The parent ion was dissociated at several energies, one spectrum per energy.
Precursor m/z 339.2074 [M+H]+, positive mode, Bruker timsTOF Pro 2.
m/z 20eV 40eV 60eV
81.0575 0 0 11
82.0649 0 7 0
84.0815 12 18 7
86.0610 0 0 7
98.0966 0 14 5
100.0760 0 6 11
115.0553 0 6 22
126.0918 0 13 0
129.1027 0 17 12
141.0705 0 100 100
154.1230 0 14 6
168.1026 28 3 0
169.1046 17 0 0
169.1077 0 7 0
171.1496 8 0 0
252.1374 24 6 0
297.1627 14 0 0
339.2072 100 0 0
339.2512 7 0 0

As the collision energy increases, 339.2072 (C21H27N2O2+) gives way to 141.0705 (C11H9+) as the dominant ion.
Question: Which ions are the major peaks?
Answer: 297.1627 C18H21N2O2+; 252.1374 C17H18NO+; 168.1026 C9H14NO2+; 154.1230 C9H16NO+; 141.0705 C11H9+; 129.1027 C6H13N2O+; 126.0918 C7H12NO+; 100.0760 C5H10NO+
Question: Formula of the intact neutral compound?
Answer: C21H26N2O2
Question: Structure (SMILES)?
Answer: CC1CN(C(=O)Cc2cccc3ccccc23)CC1N1CCOCC1
